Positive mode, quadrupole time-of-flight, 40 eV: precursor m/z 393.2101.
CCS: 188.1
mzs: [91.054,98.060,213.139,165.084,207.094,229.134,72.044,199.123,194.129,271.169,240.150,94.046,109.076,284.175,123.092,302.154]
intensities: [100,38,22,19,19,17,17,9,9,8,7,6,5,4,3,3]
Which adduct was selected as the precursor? [M+H]+. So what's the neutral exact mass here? 392.2024. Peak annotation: 213.139 C14H17N2+; 98.060 C5H8NO+; 91.054 C7H7+. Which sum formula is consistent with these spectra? C20H26F2N4O2. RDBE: 9. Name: 2-[3-(1-benzyl-3,5-dimethyl-1H-pyrazol-4-yl)morpholin-4-yl]-N-(2,2-difluoroethyl)acetamide. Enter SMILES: Cc1nn(Cc2ccccc2)c(C)c1C1COCCN1CC(=O)NCC(F)F.
